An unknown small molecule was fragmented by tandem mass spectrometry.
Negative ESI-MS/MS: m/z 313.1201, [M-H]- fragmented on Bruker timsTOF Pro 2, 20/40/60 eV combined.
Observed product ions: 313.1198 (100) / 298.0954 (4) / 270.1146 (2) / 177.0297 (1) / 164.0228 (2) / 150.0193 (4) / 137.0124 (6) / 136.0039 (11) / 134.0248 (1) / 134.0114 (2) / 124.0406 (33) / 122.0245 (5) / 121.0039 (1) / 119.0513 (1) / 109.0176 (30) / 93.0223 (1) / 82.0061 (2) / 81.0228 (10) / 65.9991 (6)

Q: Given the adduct [M-H]-, what is the neutral mass? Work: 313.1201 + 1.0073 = 314.1274 Da.
With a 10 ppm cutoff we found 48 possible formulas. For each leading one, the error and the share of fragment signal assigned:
C14H19FN2O5 -1.3 ppm, 100%
C17H18N2O4 +2.3 ppm, 100%
C12H19ClN6O2 +5.0 ppm, 100%
C11H19N6O3P +5.6 ppm, 100%
C10H15FN8O3 +7.2 ppm, 100%
Coverage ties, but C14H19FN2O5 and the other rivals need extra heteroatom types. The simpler C17H18N2O4 is right (+2.3 ppm; RDBE 10).
Subformula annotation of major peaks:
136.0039 C6H2NO3-, loss of C11H15NO
124.0406 C6H6NO2-, loss of C11H11NO2
122.0245 C6H4NO2-, loss of C11H13NO2
109.0176 C5H3NO2-, loss of C12H14NO2
81.0228 C4H3NO-, loss of C13H14NO3
Structural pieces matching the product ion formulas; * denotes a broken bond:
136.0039 *Oc1cc(=O)[nH]cc1C(*)=O
124.0406 *c1c[nH]c(=O)cc1OC
122.0245 *c1c[nH]c(=O)cc1OC
109.0176 *Oc1cc(=O)[nH]cc1*
Pretty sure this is C1C(NC(=O)c2c[nH]c(=O)cc2OC)C1c1cccc(OC)c1 - formula checks out as C17H18N2O4.
